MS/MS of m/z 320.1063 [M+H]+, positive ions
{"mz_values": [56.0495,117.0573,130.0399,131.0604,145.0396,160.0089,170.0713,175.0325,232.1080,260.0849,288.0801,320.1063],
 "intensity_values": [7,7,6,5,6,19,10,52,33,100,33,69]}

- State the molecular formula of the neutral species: C15H17N3O3S
- Assigned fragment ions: 288.0801 C14H14N3O2S+; 260.0849 C13H14N3OS+; 175.0325 C9H7N2S+; 170.0713 C10H8N3+; 160.0089 C8H4N2S+
- List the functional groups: ester; methoxy; thioether; benzene ring; morpholine; pyrimidine
- Structure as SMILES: COC(=O)CSc1nc(N2CCOCC2)c2ccccc2n1
- Instrument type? Orbitrap ID-X, MSn scans merged into one pseudo-MS2
- Collision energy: NCE 20/40/45/60 merged
